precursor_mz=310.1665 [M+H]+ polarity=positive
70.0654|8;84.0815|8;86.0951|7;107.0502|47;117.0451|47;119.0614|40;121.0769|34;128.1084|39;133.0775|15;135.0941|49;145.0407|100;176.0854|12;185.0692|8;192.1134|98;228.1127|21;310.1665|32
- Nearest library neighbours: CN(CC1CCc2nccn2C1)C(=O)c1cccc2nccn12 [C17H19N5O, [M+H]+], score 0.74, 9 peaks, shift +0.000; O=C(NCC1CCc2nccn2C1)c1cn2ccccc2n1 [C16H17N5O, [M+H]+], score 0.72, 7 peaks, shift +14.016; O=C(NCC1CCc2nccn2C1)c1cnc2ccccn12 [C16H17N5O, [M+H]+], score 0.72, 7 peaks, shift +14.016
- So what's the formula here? C17H19N5O
- For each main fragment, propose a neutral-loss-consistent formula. 192.1134 C10H14N3O+; 145.0407 C8H5N2O+; 135.0941 C8H11N2+; 128.1084 C7H14NO+; 121.0769 C7H9N2+; 119.0614 C7H7N2+; 117.0451 C7H5N2+; 107.0502 C7H7O+
- Annotation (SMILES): CN(CC1CCn2ccnc2C1)C(=O)c1cccc2nccn12
- Putative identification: N-({5H,6H,7H,8H-imidazo[1,2-a]pyridin-7-yl}methyl)-N-methylimidazo[1,2-a]pyridine-5-carboxamide
- Instrument: Bruker timsTOF Pro 2
- CE: 40 eV
- CCS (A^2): 164.8
